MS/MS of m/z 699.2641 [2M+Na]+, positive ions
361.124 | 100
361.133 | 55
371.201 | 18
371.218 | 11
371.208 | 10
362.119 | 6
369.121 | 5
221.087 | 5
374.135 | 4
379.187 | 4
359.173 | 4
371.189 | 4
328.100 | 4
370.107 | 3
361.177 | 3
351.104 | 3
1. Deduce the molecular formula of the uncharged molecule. C18H18N4O3
2. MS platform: Bruker timsTOF Pro 2
3. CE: 20 eV
4. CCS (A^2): 244.8
